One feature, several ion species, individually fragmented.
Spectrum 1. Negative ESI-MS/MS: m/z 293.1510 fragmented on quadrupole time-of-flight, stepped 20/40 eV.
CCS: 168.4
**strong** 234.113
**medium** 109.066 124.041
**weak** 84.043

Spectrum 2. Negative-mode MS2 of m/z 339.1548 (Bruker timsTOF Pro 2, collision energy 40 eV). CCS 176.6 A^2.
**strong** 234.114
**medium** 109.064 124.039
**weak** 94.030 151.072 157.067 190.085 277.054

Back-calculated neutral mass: 294.1583 from 293.1510 as [M-H]-, 294.1566 from 339.1548 as [M+HCOO]-.
{"formula": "C15H22N2O4", "fragments": "from the [M-H]- precursor, 234.113 C13H16NO3-; 124.041 C6H6NO2-; 109.066 C7H9O-", "smiles": "CC(C)c1ccoc1C(=O)N1CCCC(O)(CC(N)=O)C1"}
